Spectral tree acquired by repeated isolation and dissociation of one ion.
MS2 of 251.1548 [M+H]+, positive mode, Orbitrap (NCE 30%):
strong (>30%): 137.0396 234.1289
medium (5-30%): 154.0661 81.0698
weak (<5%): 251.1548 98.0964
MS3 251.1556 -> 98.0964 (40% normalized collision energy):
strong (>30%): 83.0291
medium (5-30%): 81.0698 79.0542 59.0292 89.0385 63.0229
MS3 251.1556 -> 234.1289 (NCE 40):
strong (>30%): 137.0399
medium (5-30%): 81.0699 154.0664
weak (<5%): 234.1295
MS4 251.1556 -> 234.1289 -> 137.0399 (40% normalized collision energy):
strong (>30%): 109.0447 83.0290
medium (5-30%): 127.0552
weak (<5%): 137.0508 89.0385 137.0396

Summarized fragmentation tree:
C14H20FN2O+ -(C8H8FNO)-> C6H12N+
C14H20FN2O+ -(H3N)-> C14H17FNO+ -(C6H11N)-> C8H6FO+
- Give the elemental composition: C14H19FN2O
- Compound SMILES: Cc1cc(F)cc(C(=O)NC2CCCC2CN)c1
